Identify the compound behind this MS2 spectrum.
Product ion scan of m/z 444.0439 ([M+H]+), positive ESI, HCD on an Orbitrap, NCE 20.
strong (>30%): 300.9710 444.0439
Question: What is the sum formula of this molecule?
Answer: C20H15Cl2N5OS
Question: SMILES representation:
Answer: Nn1c(SCC(=O)Nc2ccc3ccccc3c2)nnc1-c1ccc(Cl)c(Cl)c1
